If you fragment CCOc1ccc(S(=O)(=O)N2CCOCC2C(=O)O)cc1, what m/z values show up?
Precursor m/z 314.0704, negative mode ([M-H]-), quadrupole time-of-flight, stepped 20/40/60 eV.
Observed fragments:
strong (>30%): 185.028 [C8H9O3S-] 226.054 [C10H12NO3S-]
medium (5-30%): 92.026 [C6H4O-] 106.042 [C7H6O-] 108.021 121.065 [C8H9O-] 137.061 171.983 201.023 314.070 [C13H16NO6S-]
weak (<5%): 155.989 [C6H4O3S-]
